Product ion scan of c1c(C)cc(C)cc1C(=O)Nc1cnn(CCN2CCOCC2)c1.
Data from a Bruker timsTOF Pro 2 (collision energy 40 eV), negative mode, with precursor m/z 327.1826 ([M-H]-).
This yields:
108.0209(100%) = C4H2N3O-|213.0919(80%)|327.1810(16%) = C18H23N4O2-|226.0969(12%) = C13H12N3O-|183.0109(3%)
